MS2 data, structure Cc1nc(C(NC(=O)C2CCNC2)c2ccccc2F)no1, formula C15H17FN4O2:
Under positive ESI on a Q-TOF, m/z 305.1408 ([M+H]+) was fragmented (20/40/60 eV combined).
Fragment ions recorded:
Peak,Product m/z,Abundance
1,70.0657,5
2,95.0296,4
3,98.0604,41
4,120.0375,17
5,122.0406,10
6,124.0563,9
7,149.0518,30
8,150.0372,31
9,191.0625,81
10,208.0891,18
11,220.0891,8
12,221.1085,11
13,276.1152,5
14,305.1417,100
Collision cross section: 175.7
